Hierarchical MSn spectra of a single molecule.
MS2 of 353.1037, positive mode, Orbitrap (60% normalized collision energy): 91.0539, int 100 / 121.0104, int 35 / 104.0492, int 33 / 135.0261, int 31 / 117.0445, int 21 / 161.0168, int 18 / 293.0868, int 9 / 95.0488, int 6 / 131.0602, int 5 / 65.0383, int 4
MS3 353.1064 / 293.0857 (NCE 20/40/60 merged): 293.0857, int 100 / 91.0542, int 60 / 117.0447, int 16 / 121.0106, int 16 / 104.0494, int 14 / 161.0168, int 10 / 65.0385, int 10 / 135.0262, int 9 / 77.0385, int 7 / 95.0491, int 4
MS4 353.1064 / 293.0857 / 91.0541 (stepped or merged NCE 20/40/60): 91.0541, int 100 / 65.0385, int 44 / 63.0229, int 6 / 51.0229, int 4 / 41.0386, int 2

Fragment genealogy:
C16H18N4NaO2S+, minus H5NaO2 gives C16H13N4S+
adduct: [M+Na]+
formula: C16H18N4O2S
smiles: C(NC(=O)Cc1c(C)noc1C)C(c1cccs1)n1cccn1
